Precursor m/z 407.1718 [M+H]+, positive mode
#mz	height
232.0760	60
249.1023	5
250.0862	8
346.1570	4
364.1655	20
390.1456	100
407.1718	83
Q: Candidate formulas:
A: C22H22N4O4 (+1.0 ppm), C14H32ClFN4O2S2 (+1.5 ppm), C23H18N8 (-2.3 ppm), C14H32ClN2O7P (+2.4 ppm), C24H29Cl2F (+3.7 ppm); 71 CHNOPSFCl formulas within 5 ppm
Q: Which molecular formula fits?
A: C22H22N4O4
Q: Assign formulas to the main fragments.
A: 390.1456 C22H20N3O4+, 364.1655 C21H22N3O3+, 232.0760 C16H10NO+
Q: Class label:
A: Organoheterocyclic compounds > Quinolines and derivatives > Phenylquinolines
Q: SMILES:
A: NC(=O)NCCCC(NC(=O)c1cc(-c2ccccc2)nc2ccccc12)C(=O)O
Q: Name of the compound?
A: EiM08-12208
Q: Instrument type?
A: Orbitrap ID-X
Q: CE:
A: NCE 20
